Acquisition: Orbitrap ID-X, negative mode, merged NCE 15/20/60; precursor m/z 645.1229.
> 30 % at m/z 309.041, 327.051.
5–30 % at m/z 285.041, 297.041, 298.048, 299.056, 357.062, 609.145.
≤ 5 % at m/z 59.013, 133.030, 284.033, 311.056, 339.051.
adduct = [M+Cl]-
precursor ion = C27H30ClO16-
neutral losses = ClH (hydrogen chloride) to 609.145
diagnostic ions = 59.013 = acetate or sugar cross-ring ion
formula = C27H30O16
rdbe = 13
smiles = O=c1cc(-c2ccc(O)c(O)c2)oc2c(C3OC(CO)C(O)C(O)C3OC3OC(CO)C(O)C(O)C3O)c(O)cc(O)c12
name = 2''-O-beta-L-galactopyranosylorientin
